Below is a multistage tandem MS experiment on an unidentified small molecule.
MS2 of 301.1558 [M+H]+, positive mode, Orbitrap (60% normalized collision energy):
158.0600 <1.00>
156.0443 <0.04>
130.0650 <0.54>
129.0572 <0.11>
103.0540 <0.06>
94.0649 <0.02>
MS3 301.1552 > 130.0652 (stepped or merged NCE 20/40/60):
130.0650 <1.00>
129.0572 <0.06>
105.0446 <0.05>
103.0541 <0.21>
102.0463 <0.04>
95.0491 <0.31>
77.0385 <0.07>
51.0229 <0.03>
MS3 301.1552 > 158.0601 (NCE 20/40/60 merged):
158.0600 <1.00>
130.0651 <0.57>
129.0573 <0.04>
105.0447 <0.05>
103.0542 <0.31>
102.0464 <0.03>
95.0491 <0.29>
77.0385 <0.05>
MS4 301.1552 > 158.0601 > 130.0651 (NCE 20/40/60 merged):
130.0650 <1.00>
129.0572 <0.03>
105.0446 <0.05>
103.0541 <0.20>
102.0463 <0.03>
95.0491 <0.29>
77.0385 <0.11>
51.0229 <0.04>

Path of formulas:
C17H21N2O3+ -(C8H13NO3)-> C9H8N+
C17H21N2O3+ -(C7H13NO2)-> C10H8NO+ -(CO)-> C9H8N+
FORMULA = C17H20N2O3
SMILES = COCC1(O)CCN(C(=O)c2cccc3cnccc23)CC1
